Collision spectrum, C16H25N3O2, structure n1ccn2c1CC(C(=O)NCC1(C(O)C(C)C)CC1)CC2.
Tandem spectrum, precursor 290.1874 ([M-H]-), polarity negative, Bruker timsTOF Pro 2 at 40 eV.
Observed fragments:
{"mz": [80.0382,119.0605,121.0774,146.0714,147.0545,164.0842,176.0824,288.1741],
 "int": [38,11,100,39,21,75,13,14]}
Collision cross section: 175.4
